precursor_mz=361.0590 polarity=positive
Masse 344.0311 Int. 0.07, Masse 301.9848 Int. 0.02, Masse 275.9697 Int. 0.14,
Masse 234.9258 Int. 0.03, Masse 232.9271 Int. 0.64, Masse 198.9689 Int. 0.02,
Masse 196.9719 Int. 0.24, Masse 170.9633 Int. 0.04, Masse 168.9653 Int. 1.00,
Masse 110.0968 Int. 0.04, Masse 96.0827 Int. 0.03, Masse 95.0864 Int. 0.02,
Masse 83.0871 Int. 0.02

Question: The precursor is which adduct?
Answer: [M+H]+
Question: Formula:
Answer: C14H21BrN2O2S
Question: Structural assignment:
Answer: Cc1cc(S(=O)(=O)N2CCCC(C(C)N)C2)ccc1Br
Question: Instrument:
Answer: Bruker timsTOF Pro 2
Question: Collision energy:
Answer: 40 eV
Question: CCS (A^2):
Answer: 177.4
